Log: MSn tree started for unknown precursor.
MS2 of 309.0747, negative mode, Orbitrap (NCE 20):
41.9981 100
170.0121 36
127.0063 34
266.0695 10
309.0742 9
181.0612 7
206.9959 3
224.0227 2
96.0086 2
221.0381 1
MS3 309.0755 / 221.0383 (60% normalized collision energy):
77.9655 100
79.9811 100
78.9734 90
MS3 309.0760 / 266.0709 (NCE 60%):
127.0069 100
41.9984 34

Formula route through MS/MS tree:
C13H14ClN4O3-, minus CHNO gives C12H13ClN3O2-
ADDUCT: [M-H]-
FORMULA: C13H15ClN4O3
SMILES: CC(C)N1C(=O)CC(NC(=O)Nc2cncc(Cl)c2)C1=O
